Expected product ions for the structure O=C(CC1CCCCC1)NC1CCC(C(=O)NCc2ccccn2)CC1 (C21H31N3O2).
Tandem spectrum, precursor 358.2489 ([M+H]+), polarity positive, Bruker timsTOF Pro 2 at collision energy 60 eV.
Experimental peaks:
strong (>30%): 92.0495 109.0763 126.0917
medium (5-30%): 81.0699 83.0856 216.1501
weak (<5%): 65.0385 79.0542 97.1014 108.0808 199.1238
Collision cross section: 190.1
